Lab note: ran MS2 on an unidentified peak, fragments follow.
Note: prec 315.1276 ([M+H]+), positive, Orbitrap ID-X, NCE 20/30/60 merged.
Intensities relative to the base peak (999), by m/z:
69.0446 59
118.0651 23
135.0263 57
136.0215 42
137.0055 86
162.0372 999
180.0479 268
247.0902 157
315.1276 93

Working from [M+H]+: M = 315.1276 - 1.0073 = 314.1203 Da.
Of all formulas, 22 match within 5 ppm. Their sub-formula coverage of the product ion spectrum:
C8H20ClFN8S -0.3 ppm, 88%
C16H18N4OS +0.6 ppm, 100%
C13H19FN4O2S -3.0 ppm, 100%
C14H23N2O2PS -4.7 ppm, 100%
Coverage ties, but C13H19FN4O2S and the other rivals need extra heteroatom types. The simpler C16H18N4OS is right (+0.6 ppm; RDBE 10).
Breaking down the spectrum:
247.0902 C13H15N2OS+, loss of C3H4N2
180.0479 C9H10NOS+, loss of C7H9N3
162.0372 C9H8NS+, loss of C7H11N3O
137.0055 C7H5OS+, loss of C9H14N4
136.0215 C7H6NS+, loss of C9H13N3O
69.0446 C3H5N2+, loss of C13H14N2OS
Structural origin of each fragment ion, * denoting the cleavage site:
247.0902 *CCNC(=O)CC(c1ccsc1)n1cccc1
180.0479 *CCNC(=O)CC(*)c1ccsc1
162.0372 *C(c1ccsc1)n1cccc1
137.0055 *C(=O)CC(*)c1ccsc1
Spectrum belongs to EiM08-39310 (C16H18N4OS); structure given as O=C(CC(c1ccsc1)n1cccc1)NCCn1ccnc1.
